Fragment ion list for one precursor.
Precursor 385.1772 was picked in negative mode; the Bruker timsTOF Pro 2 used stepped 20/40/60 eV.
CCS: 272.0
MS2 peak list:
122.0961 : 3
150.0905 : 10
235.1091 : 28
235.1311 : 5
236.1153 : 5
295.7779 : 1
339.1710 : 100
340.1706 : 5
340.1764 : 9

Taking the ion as [M+HCOO]-, the neutral mass is 385.1772 - 44.9982 = 340.1790 Da.
42 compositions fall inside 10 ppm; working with C20H24N2O3 (+0.9 ppm; RDBE 10).
How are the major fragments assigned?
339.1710 C20H23N2O3-, loss of formic acid from the adduct (CH2O2)
235.1091 C12H15N2O3-, loss of C9H10O2
150.0905 C9H12NO-, loss of C12H13NO4
122.0961 C8H12N-, loss of C13H13NO5
Bond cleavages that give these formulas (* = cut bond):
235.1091 *C(O)CN(*)C(=O)c1cc(O)nc(CC(C)C)c1
150.0905 *c1cc(O)nc(CC(C)C)c1
The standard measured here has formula C20H24N2O3 and structure CC(C)Cc1cc(C(=O)N2CC(O)CC2c2ccccc2)cc(O)n1.
